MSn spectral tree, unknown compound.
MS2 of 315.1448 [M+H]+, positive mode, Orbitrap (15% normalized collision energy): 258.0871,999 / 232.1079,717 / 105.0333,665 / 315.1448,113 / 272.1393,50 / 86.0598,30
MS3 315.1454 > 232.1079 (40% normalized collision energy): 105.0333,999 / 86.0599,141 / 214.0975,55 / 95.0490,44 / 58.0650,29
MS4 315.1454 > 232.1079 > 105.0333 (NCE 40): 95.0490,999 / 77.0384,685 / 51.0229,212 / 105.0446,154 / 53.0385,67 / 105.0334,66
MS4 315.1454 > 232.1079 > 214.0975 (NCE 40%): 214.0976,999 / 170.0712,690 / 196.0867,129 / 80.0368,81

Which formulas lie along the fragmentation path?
C16H19N4O3+ -(C4H5NO)-> C12H14N3O2+ -(H2O)-> C12H12N3O+
Q: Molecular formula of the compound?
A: C16H18N4O3
Q: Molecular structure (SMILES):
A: O=C(NC1CC1)N1CCOC(c2noc(-c3ccccc3)n2)C1
